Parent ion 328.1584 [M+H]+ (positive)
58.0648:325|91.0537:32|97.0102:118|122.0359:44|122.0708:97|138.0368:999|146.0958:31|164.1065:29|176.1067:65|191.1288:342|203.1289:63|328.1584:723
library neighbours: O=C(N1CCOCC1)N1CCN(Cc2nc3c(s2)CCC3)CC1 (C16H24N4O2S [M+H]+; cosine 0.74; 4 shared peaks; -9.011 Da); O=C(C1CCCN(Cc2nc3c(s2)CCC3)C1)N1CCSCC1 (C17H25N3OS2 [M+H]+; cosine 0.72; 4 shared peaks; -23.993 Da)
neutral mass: 327.1518
formula: C17H21N5S
fragments: 203.1289 C11H15N4+, 191.1288 C10H15N4+, 138.0368 C7H8NS+, 122.0708 C6H8N3+, 58.0648 C3H8N+
groups: tertiary amine; pyrrolidine; thiazole; pyrimidine
smiles: c1cnc(N2CC3CN(Cc4nc5c(s4)CCC5)CC3C2)nc1
instrument: Orbitrap ID-X
collision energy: NCE 20/30/60 merged
